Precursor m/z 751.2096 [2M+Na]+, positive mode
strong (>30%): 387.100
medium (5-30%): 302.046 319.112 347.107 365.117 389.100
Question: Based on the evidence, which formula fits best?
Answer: C17H20N2O5S
Question: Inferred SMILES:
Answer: CC(C)(NC(=O)CCNS(=O)(=O)c1ccc2ccccc2c1)C(=O)O
Question: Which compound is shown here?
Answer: 2-methyl-2-[3-(naphthalene-2-sulfonamido)propanamido]propanoic acid
Question: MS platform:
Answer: Bruker timsTOF Pro 2
Question: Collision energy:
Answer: 40 eV
Question: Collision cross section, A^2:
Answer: 271.6
